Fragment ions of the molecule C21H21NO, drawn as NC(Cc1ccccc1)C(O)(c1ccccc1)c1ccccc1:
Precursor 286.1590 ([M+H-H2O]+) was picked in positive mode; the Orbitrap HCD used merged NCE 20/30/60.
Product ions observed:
above 30% of base peak: m/z 91.054; 194.096; 195.104; 286.159
5-30%: m/z 165.070; 167.085
below 5%: m/z 106.065; 118.065; 152.062; 180.081; 191.085; 269.133
